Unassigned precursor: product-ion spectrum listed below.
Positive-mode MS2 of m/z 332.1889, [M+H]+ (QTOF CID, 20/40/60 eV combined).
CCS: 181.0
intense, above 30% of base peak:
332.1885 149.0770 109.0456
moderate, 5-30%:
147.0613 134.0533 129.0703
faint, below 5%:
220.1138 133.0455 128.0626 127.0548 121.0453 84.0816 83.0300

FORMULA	C17H22FN5O
SMILES	CC(C)c1nnnn1CC(=O)N(C)C(c1ccc(F)cc1)C1CC1
